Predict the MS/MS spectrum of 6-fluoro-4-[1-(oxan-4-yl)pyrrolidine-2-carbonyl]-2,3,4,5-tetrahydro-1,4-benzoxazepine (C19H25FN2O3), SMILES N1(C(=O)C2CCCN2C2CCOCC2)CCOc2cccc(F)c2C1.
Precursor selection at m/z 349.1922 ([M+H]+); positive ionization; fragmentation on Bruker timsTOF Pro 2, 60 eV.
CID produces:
67.055 7 C5H7+
70.066 23 C4H8N+
84.082 19 C5H10N+
85.066 5 C5H9O+
110.097 100 C7H12N+
123.061 3 C8H8F+
154.123 54 C9H16NO+
180.083 7 C10H11FNO+
CCS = 174.0
